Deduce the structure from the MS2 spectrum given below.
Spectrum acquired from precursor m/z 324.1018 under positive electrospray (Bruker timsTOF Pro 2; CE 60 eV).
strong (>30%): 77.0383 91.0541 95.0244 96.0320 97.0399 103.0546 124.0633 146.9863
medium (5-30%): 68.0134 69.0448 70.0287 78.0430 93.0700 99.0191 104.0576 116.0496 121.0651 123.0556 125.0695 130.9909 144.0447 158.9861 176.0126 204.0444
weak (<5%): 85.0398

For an [M+H]+ ion, the uncharged species has mass 324.1018 - 1.0073 = 323.0945 Da.
10 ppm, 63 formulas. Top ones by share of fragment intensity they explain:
C13H15FN5O2P -0.7 ppm, 98%
C14H17N3O4S +1.7 ppm, 99%
C11H18FN3O5S -1.8 ppm, 96%
C10H16F2N5O3P -4.2 ppm, 98%
C11H16ClF2N5O2 -4.8 ppm, 97%
Chosen: C14H17N3O4S. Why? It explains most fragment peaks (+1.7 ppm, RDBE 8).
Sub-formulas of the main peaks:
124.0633 C6H8N2O+, loss of C8H10NO3S
103.0546 C8H7+, loss of C6H11N3O4S
97.0399 C4H5N2O+, loss of C10H13NO3S
96.0320 C4H4N2O+, loss of C10H14NO3S
95.0244 C4H3N2O+, loss of C10H15NO3S
91.0541 C7H7+, loss of C7H11N3O4S; benzyl/tropylium
77.0383 C6H5+, loss of C8H13N3O4S; phenyl
Structure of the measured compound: N-[(1R)-1-(3-hydroxyphenyl)ethyl]-5H,6H,7H-pyrazolo[3,2-b][1,3]oxazine-3-sulfonamide, C14H17N3O4S, CC(NS(=O)(=O)c1cnn2c1OCCC2)c1cccc(O)c1.
